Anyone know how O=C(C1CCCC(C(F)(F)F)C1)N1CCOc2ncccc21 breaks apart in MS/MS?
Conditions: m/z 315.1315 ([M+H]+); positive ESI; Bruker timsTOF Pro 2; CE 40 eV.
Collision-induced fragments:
82.0654 → 3 (C5H8N+);
91.0548 → 3;
92.0495 → 2 (C6H6N+);
109.0463 → 7;
109.0766 → 7;
111.0610 → 24 (C7H8F+);
119.0612 → 3;
131.0673 → 41 (C7H9F2+);
135.0562 → 2;
137.0714 → 100 (C7H9N2O+);
151.0733 → 7 (C7H10F3+);
315.1312 → 4 (C15H18F3N2O2+)
CCS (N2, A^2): 171.6
